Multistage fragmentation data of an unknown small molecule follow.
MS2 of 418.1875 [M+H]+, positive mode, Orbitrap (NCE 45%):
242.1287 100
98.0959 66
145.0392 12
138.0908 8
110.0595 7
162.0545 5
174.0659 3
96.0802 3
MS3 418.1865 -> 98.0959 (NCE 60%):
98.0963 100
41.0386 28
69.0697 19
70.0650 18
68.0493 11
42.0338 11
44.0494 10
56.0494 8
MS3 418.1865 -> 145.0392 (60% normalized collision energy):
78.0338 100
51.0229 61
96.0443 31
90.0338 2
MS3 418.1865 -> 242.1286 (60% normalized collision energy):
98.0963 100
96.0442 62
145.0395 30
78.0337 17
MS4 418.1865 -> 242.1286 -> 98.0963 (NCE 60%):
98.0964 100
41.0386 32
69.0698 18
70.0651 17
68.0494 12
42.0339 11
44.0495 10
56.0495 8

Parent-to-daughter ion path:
C23H24N5O3+ -(C17H12N4O3)-> C6H12N+
C23H24N5O3+ -(C15H19N3O2)-> C8H5N2O+
C23H24N5O3+ -(C9H8N2O2)-> C14H16N3O+ -(C8H4N2O)-> C6H12N+
Formula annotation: C23H23N5O3. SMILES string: O=c1c2ccc(OC)cc2ncn1CC1CCN(c2cc(=O)n3ccccc3n2)CC1.
